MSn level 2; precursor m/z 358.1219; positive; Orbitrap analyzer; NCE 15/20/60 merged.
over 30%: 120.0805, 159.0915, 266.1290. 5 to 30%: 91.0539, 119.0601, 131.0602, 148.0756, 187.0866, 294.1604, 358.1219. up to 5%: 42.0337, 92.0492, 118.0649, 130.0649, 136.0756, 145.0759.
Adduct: [M+H]+
Neutral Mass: 357.1147
Fragments: 266.1290 C16H16N3O+, 159.0915 C10H11N2+, 120.0805 C8H10N+
Formula: C18H19N3O3S
Groups: amide, aniline nitrogen, sulfonamide, benzene ring
Smiles: c1cccc2c1N(C1CC1)S(=O)(=O)N2CC(=O)N(C)c1ccccc1
